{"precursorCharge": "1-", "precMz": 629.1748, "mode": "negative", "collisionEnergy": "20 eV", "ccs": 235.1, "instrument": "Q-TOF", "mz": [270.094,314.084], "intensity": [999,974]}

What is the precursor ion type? [2M-H]-
Elemental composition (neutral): C17H14FNO4
Fragment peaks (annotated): 314.084 C17H13FNO4-; 270.094 C16H13FNO2-
SMILES: O=C(O)C1CN(C(=O)COc2ccc(F)cc2)c2ccccc21
State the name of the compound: 1-[2-(4-fluorophenoxy)acetyl]-2,3-dihydro-1H-indole-3-carboxylic acid
